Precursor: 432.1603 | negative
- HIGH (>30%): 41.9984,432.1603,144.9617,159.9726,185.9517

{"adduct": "[M-H]-", "neutral_mass": "433.1688", "formula": "C23H29Cl2N3O", "fragments": "185.9517 C7H2Cl2NO-, 159.9726 C6H4Cl2N-, 144.9617 C6H3Cl2-, 41.9984 CNO-", "smiles": "c1c(NC(=O)N(Cc2ccccc2)C2CCN(CCCC)CC2)ccc(Cl)c1Cl", "name": "NAcM-OPT", "instrument": "Orbitrap ID-X", "collision_energy": "NCE 30"}
